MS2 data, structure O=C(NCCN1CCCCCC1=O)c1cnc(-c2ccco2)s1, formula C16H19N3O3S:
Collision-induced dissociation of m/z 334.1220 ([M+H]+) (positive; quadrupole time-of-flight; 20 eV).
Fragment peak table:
strong (>30%): 139.1237 [C8H15N2+] 140.1076 [C8H14NO+] 183.1135 [C9H15N2O2+] 334.1228 [C16H20N3O3S+]
medium (5-30%): 152.0173 [C7H6NOS+] 177.9965 [C8H4NO2S+] 221.0388 [C10H9N2O2S+] 316.1124 [C16H18N3O2S+]
weak (<5%): 165.1029 [C9H13N2O+]
